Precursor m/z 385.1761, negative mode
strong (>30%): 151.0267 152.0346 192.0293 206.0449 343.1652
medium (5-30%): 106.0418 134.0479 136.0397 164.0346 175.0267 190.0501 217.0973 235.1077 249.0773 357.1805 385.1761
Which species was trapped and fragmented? [M-H]-. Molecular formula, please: C21H26N2O5. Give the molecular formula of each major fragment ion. 343.1652 C19H23N2O4-, 206.0449 C10H8NO4-, 192.0293 C9H6NO4-, 175.0267 C9H5NO3-, 164.0346 C8H6NO3-, 152.0346 C7H6NO3-, 151.0267 C7H5NO3-, 136.0397 C7H6NO2-. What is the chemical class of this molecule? Benzoxazines / Benzoxazinones. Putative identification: Olodaterol. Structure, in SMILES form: c1cc(OC)ccc1CC(C)(C)NCC(O)c1cc(O)cc2c1OCC(=O)N2. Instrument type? Orbitrap ID-X. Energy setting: 45% (normalized).
